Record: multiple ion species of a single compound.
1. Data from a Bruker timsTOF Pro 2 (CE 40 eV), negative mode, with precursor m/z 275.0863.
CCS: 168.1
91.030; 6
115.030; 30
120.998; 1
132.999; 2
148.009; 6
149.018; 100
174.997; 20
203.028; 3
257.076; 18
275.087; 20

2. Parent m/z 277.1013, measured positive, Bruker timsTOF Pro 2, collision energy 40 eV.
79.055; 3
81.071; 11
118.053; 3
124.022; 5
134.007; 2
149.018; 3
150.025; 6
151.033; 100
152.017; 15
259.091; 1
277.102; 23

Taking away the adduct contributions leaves 276.0936 from 275.0863 as [M-H]-; 276.0940 from 277.1013 as [M+H]+.
- Anyone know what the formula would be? C14H16N2O2S
- Label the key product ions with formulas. from the [M-H]- precursor, 257.076 C14H13N2OS-; 203.028 C10H7N2OS-; 174.997 C8H3N2OS-; 149.018 C7H5N2S-; 148.009 C7H4N2S-
- Annotated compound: N-(1,3-benzothiazol-6-yl)-4-hydroxycyclohexane-1-carboxamide
- Structure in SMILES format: O=C(Nc1ccc2ncsc2c1)C1CCC(O)CC1
